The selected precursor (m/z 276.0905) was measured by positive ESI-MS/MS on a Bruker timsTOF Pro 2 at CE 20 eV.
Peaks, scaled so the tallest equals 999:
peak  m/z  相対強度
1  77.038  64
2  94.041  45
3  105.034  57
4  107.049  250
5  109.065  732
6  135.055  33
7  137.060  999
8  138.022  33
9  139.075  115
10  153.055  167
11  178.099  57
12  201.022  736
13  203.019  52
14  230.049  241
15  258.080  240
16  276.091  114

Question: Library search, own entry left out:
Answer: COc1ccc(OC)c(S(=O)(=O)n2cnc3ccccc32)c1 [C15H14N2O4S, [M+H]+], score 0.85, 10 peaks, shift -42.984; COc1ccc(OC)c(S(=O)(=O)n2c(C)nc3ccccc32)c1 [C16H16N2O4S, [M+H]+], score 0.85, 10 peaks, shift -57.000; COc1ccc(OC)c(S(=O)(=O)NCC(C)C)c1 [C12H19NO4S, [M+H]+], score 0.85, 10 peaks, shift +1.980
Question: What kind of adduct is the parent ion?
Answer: [M+H]+
Question: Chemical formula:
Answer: C11H17NO5S
Question: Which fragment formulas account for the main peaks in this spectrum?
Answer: 201.022 C8H9O4S+, 137.060 C8H9O2+, 109.065 C7H9O+
Question: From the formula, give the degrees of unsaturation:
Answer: 4
Question: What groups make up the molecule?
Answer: alcohol, methoxy, sulfonamide, benzene ring
Question: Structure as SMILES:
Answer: COc1ccc(OC)c(S(=O)(=O)NCCCO)c1
